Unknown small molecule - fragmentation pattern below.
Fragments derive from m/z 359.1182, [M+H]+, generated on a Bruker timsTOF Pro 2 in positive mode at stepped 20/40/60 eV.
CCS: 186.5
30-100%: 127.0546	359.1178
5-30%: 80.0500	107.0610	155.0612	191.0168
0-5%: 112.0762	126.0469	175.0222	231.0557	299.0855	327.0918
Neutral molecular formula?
C17H18N4O3S
Assigned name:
4-[(3S,4S)-4-methoxy-1-(naphthalene-2-sulfonyl)pyrrolidin-3-yl]-1H-1,2,3-triazole
Candidate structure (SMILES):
COC1CN(S(=O)(=O)c2ccc3ccccc3c2)CC1c1c[nH]nn1
